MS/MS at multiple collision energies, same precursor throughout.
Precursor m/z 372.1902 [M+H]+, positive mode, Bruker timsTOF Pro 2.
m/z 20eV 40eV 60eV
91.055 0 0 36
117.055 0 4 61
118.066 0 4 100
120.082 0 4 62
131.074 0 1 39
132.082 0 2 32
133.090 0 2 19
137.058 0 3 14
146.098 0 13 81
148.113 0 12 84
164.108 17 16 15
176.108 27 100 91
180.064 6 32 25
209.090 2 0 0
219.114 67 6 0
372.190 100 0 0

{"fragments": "219.114 C12H15N2O2+; 180.064 C7H9F3NO+; 137.058 C6H8F3+; 117.055 C8H7N+", "formula": "C18H24F3N3O2", "smiles": "FC(F)(F)C1CCCN(C(=O)NCc2ccccc2N2CCOCC2)C1"}
